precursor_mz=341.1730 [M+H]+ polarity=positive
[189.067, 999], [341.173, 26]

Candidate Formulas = C15H25N4O3P (-2.1 ppm), C19H23F3O2 (+2.1 ppm), C17H20N6O2 (+2.8 ppm); 49 CHNOPSFCl formulas within 10 ppm
Formula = C17H20N6O2
Fragments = 189.067 C10H9N2O2+
Name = 1-ethyl-5-[4-(1H-1,2,4-triazol-1-yl)piperidine-1-carbonyl]-2,3-dihydro-1H-1,3-benzodiazol-2-one
Smiles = CCn1c(=O)[nH]c2cc(C(=O)N3CCC(n4cncn4)CC3)ccc21
Instrument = Bruker timsTOF Pro 2
Collision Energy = 20 eV
Ccs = 187.8
